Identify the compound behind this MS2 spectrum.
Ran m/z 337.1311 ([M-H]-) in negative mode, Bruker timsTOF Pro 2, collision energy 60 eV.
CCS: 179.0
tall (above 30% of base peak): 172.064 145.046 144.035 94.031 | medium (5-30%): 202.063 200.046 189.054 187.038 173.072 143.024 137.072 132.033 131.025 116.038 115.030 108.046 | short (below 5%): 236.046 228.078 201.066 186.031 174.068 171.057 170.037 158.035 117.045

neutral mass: 338.1379
precursor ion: C18H17N4O3-
fragments: 172.064 C10H8N2O-, 144.035 C8H4N2O-, 132.033 C7H4N2O-, 108.046 C6H6NO-, 94.031 C5H4NO-
formula: C18H18N4O3
rdbe: 12
groups: amide, benzene ring, pyridine, imidazole
smiles: CN(Cc1cccc(=O)[nH]1)C(=O)c1ccc2c(c1)[nH]c(=O)n2C1CC1
